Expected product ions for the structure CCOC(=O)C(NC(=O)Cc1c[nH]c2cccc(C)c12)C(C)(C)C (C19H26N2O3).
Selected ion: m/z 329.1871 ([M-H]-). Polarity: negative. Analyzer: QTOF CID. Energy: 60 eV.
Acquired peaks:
strong (>30%): 130.066
medium (5-30%): 129.058 142.066
weak (<5%): 96.009 144.084
CCS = 175.8
